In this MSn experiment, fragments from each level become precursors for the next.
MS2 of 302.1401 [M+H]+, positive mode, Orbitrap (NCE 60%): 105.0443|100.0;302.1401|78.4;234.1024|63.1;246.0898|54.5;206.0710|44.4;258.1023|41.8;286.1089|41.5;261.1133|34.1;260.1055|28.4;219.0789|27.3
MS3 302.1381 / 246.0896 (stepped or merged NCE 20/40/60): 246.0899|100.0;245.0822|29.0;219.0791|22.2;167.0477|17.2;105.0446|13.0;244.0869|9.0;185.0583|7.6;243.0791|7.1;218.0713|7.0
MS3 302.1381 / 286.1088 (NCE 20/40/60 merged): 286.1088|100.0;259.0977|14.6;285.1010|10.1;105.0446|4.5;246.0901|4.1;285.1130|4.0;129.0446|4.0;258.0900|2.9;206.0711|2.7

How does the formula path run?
C18H16N5+, minus CH4 gives C17H12N5+
Question: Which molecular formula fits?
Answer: C18H15N5
Question: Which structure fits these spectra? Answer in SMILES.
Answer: c1(-c2nc(-n3nc(C)cc3C)c3ccccc3n2)cccnc1
